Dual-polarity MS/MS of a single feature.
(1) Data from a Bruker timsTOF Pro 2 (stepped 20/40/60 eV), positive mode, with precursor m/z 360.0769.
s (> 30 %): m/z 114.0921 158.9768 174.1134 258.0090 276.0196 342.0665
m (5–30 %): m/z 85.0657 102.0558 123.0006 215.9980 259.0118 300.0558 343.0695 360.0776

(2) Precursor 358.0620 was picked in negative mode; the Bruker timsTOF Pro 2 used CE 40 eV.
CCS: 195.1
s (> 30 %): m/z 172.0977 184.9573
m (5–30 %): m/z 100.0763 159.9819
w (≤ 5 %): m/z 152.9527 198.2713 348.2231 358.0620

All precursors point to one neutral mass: 359.0696 from 360.0769 as [M+H]+; 359.0693 from 358.0620 as [M-H]-.
1. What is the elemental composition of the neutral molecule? C16H19Cl2NO4
2. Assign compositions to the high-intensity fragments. from the [M+H]+ precursor, 342.0665 C16H18Cl2NO3+, 276.0196 C11H12Cl2NO3+, 258.0090 C11H10Cl2NO2+, 174.1134 C8H16NO3+, 158.9768 C7H5Cl2+
3. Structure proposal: Clc1ccc(CC(=O)N(CCC(=O)O)C2CCOCC2)cc1Cl
